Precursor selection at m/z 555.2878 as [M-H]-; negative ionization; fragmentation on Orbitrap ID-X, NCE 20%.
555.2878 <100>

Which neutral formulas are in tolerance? C31H41FN2O6 (+0.4 ppm), C31H44N2O5S (-3.6 ppm), C28H46Cl2F4N2 (-4.2 ppm); 140 CHNOPSFCl formulas within 5 ppm. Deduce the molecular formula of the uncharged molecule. C31H44N2O5S. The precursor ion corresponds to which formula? C31H43N2O5S-.
